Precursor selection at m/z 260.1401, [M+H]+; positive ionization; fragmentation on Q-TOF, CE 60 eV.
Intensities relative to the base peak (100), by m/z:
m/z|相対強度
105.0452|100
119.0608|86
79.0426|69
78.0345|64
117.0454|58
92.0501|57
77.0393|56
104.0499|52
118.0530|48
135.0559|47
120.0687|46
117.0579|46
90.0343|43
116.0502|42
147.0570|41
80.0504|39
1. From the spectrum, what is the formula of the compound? C14H17N3O2
2. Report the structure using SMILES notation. CCN(C(=O)c1cc(C)nc2onc(C)c12)C1CC1
